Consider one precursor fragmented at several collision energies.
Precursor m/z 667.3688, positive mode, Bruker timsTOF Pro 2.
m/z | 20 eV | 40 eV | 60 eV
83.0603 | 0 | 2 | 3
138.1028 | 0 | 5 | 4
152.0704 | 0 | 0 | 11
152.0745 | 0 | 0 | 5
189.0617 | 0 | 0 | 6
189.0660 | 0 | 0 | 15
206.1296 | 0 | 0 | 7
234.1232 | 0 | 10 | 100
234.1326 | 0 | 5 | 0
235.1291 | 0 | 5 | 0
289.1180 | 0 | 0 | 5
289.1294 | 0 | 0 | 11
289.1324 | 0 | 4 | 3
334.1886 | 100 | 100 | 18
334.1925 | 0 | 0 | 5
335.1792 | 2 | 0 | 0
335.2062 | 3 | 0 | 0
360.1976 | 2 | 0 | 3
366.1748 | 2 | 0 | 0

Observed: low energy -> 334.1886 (C16H24N5O3+) base peak; high energy -> 234.1232 (C12H16N3O2+) base peak.
adduct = [2M+H]+
fragments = 334.1886 C16H24N5O3+, 289.1294 C14H17N4O3+, 234.1232 C12H16N3O2+, 189.0660 C10H9N2O2+, 152.0704 C8H10NO2+
formula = C16H23N5O3
smiles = CCN1C(=O)CCC(C(=O)N2CCNC(=O)C2)C1c1nccn1C
